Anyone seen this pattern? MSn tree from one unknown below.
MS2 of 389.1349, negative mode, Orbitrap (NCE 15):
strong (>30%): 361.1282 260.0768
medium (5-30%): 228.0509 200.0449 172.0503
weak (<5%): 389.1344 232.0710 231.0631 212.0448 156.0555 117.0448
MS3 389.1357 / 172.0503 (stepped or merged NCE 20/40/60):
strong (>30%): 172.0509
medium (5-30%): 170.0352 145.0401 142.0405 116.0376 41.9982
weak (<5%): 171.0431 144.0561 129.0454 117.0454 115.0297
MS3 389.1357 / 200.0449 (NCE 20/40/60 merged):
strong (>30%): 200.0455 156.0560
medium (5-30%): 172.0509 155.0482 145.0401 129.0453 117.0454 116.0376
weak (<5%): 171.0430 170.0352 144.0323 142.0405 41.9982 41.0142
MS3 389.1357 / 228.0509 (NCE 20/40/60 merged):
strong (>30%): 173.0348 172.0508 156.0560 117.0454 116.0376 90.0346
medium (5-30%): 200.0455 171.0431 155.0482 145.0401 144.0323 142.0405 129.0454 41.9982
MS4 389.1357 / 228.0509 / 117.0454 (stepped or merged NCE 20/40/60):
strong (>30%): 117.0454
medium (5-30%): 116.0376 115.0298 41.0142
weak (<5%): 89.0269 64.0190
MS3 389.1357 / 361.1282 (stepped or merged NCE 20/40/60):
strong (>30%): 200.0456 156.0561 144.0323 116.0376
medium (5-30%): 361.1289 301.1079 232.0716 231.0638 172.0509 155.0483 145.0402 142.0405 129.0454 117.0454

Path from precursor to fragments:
C20H17N6O3-, minus N2 gives C20H17N4O3-
Adduct	[M-H]-
Formula	C20H18N6O3
Smiles	COC(=O)C(Cc1c[nH]c2ccccc12)NC(=O)c1ccc(-n2cnnn2)cc1
